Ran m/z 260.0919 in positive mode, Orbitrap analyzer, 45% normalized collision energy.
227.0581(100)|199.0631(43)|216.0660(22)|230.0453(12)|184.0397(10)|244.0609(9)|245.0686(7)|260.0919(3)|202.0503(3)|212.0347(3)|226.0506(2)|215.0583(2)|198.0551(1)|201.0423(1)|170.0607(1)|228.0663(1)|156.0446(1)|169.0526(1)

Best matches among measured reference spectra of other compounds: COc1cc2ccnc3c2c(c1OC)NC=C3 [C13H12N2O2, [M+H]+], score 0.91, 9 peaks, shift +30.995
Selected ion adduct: [M+H]+
Determine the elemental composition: C14H13NO4
Give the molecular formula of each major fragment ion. 245.0686 C13H11NO4+; 244.0609 C13H10NO4+; 230.0453 C12H8NO4+; 227.0581 C13H9NO3+; 216.0660 C12H10NO3+; 199.0631 C12H9NO2+; 184.0397 C11H6NO2+
What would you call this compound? Skimmianine
Tentative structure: COc1ccc2c(OC)c3ccoc3nc2c1OC
Source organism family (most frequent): Rutaceae
